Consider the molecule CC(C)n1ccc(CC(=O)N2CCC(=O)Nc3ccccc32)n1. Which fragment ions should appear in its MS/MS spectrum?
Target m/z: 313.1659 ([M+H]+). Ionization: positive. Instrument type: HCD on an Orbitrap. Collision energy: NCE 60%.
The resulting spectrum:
Tall:
81.0449 [C4H5N2+], 109.0400 [C5H5N2O+]
Medium:
99.0555 [C4H7N2O+], 121.0764 [C7H9N2+], 123.0921 [C7H11N2+], 145.0766 [C9H9N2+]
Short:
94.0654 [C6H8N+], 151.0872 [C8H11N2O+], 199.0988 [C11H11N4+]
